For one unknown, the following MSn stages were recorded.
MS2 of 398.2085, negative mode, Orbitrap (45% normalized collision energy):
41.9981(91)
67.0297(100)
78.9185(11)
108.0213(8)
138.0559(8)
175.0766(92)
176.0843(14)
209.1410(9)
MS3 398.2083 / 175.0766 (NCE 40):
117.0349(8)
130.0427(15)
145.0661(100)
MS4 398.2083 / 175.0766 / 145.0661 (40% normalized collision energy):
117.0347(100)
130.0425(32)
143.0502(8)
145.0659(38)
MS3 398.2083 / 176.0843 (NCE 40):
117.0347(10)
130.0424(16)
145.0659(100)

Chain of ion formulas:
C22H28N3O4-, minus C11H17N3O2 gives C11H11O2-, minus CH2O gives C10H9O-
C22H28N3O4-, minus C11H16N3O2 gives C11H12O2-
Q: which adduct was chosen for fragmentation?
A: [M-H]-
Q: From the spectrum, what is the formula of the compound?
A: C22H29N3O4
Q: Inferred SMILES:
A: COc1ccc(C2(C(=O)NC3CC(Cn4ccnc4)CC3O)CCOCC2)cc1
